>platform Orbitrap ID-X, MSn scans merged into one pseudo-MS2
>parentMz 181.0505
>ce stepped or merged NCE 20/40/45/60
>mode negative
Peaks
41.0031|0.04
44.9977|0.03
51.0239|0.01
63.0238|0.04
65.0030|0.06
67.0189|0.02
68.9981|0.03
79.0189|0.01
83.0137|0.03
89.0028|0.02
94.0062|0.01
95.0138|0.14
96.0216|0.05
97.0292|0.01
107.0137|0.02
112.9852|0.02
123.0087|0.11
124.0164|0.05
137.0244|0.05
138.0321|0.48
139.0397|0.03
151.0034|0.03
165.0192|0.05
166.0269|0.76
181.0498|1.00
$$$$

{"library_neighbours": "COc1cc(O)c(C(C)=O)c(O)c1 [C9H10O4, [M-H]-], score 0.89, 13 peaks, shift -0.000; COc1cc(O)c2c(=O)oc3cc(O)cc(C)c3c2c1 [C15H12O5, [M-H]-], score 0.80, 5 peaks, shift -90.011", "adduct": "[M-H]-", "formula": "C9H10O4", "precursor_ion": "C9H9O4-", "class": "Organooxygen compounds", "np_class": "Polyketides; Phloroglucinols", "name": "1-(2,4-Dihydroxy-6-methoxyphenyl)ethan-1-one", "smiles": "COc1cc(O)cc(O)c1C(C)=O"}
